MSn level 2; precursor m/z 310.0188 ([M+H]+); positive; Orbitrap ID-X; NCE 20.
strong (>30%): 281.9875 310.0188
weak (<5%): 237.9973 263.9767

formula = C12H12BrN3O2
fragments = 281.9875 C10H9BrN3O2+; 263.9767 C10H7BrN3O+
smiles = CCOC(=O)c1cnn(-c2cccc(Br)c2)c1N
